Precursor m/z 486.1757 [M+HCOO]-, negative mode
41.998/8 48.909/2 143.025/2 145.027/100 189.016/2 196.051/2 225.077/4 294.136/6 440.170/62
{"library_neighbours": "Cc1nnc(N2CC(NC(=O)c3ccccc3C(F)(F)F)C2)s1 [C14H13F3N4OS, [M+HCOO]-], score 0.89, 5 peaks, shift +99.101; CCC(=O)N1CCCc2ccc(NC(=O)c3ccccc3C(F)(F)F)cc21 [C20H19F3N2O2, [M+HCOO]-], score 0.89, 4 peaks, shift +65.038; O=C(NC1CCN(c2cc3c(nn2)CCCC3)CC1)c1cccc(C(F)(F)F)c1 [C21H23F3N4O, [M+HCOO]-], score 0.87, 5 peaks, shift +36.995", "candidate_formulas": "C23H22F3N5O (-0.3 ppm), C16H31N3O9S (-1.4 ppm), C26H21F2N5 (+2.3 ppm); 76 CHNOPSFCl formulas within 5 ppm", "formula": "C23H22F3N5O", "fragments": "440.170 C23H21F3N5O-; 294.136 C16H16N5O-; 145.027 C7H4F3-; 41.998 CNO-", "diagnostic_ions": "41.998 = cyanate", "smiles": "CN1CCN(c2ccc(-c3cccc(NC(=O)c4ccc(C(F)(F)F)cc4)c3)nn2)CC1", "instrument": "Orbitrap ID-X, MSn scans merged into one pseudo-MS2", "collision_energy": "merged NCE 15/20/40/60"}
